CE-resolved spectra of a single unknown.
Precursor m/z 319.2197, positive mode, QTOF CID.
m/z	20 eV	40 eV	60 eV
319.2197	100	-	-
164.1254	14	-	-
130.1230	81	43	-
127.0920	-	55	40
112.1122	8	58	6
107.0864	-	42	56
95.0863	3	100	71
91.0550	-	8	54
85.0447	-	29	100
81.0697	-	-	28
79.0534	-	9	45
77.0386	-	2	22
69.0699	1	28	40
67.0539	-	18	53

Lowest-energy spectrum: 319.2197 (C16H29F2N2O2+) on top. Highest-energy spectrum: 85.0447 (C5H6F+) on top.
{"adduct": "[M+H]+", "fragments": "164.1254 C8H16F2N+, 130.1230 C7H16NO+, 127.0920 C8H12F+, 112.1122 C7H14N+, 95.0863 C7H11+, 85.0447 C5H6F+, 81.0697 C6H9+, 79.0534 C6H7+", "formula": "C16H28F2N2O2", "smiles": "CC1CC(CNC(=O)NC(C)C2CCC(F)(F)CC2)C(C)O1"}
